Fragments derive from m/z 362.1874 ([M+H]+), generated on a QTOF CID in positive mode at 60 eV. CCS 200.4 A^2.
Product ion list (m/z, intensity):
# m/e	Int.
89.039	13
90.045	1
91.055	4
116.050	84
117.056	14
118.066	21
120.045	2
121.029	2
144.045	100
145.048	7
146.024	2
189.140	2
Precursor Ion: C22H24N3O2+
Formula: C22H23N3O2
Rdbe: 13
Smiles: CC1CCN(C(=O)c2ccc(NC(=O)c3cc4ccccn4c3)cc2)CC1
Name: N-[4-(4-methylpiperidine-1-carbonyl)phenyl]indolizine-2-carboxamide
